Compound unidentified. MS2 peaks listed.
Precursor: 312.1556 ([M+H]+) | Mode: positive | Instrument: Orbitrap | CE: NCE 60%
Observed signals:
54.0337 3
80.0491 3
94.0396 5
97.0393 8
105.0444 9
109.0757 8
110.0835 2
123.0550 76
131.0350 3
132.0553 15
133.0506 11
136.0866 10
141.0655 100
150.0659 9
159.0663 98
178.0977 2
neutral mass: 311.1495
precursor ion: C15H18N7O+
fragments: 159.0663 C8H7N4+; 136.0866 C7H10N3+; 133.0506 C6H5N4+; 132.0553 C7H6N3+; 123.0550 C6H7N2O+
formula: C15H17N7O
rdbe: 11
groups: amide; aniline nitrogen; nitrile; pyrazole
smiles: Cc1cc(C(=O)N(C)C2CN(c3nccnc3C#N)C2)nn1C
